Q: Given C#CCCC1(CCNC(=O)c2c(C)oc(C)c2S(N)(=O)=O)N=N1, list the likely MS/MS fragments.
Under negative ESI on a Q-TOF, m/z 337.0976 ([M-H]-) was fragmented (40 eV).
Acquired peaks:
61.972 12 NOS-
63.963 6 O2S-
77.966 5 NO2S-
78.975 5 HNO2S-
79.982 100 H2NO2S-
93.034 3 C6H5O-
137.036 3
